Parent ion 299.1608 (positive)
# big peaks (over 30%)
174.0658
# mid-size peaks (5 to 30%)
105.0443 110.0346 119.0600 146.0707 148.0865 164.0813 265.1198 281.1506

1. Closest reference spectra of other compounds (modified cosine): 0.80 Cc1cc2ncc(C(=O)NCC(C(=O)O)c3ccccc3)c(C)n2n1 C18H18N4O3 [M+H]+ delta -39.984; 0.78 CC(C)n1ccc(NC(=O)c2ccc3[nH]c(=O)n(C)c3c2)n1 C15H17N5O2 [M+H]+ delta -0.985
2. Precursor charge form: [M+H]+
3. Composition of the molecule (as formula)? C15H18N6O
4. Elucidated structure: Cc1nn(C)c2ncc(C(=O)Nc3cc(C(C)C)[nH]n3)cc12
5. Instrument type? Orbitrap ID-X
6. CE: NCE 60%
